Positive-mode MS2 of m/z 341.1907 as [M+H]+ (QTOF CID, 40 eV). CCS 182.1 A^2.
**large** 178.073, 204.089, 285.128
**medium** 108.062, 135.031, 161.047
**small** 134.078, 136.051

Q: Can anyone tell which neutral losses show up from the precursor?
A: C4H8 (butene) to 285.128
Q: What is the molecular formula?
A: C15H22F2N6O
Q: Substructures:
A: tertiary amine, aniline nitrogen, piperazine, pyrazole, pyrimidine
Q: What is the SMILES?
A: CC(C)(C)n1ncc2c(=O)[nH]c(N3CCN(CC(F)F)CC3)nc21
Q: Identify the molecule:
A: 1-tert-butyl-6-[4-(2,2-difluoroethyl)piperazin-1-yl]-1H,4H,5H-pyrazolo[3,4-d]pyrimidin-4-one
